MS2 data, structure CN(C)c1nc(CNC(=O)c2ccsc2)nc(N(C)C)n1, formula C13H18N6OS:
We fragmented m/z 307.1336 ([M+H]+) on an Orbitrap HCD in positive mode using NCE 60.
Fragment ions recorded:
**tall [above 30% of base peak]** 110.0708 110.9895 [C5H3OS+]
**medium [5-30%]** 98.0708 140.0258 168.0208
**short [below 5%]** 107.0485 125.0148
